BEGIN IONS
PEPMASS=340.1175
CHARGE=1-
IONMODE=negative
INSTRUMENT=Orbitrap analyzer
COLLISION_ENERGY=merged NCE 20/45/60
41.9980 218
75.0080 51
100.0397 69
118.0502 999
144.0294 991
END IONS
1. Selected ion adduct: [M-H]-
2. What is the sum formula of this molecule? C19H19NO5
3. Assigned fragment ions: 144.0294 C5H6NO4-, 118.0502 C4H8NO3-, 100.0397 C4H6NO2-, 41.9980 CNO-
4. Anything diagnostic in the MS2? 41.9980 = cyanate
5. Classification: Benzenoids / Fluorenes
6. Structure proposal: COCC(NC(=O)OCC1c2ccccc2-c2ccccc21)C(=O)O
7. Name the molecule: Fmoc-O-methyl-D-Ser
